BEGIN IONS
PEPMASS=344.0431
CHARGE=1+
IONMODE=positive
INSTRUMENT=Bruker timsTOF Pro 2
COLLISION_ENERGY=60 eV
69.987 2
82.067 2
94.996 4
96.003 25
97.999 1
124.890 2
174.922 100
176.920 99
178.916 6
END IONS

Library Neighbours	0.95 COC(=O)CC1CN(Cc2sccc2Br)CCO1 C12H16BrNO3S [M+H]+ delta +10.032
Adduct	[M+H]+
Neutral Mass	343.0354
Formula	C13H18BrN3OS
Fragments	174.922 C5H4BrS+, 96.003 C5H4S+, 94.996 C5H3S+
Smiles	C1CC(N2CCNC2=O)CCN1Cc1sccc1Br
Name	1-{1-[(3-bromothiophen-2-yl)methyl]piperidin-4-yl}imidazolidin-2-one
